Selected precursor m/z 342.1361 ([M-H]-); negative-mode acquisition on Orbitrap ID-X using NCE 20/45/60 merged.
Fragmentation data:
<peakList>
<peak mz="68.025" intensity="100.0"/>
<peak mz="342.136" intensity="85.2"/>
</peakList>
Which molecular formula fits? C20H17N5O
Annotated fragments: 68.025 C2H2N3-
Please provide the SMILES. c1(-c2ccc(CC)cc2)cc(C(=O)Nn2cnnc2)c2ccccc2n1
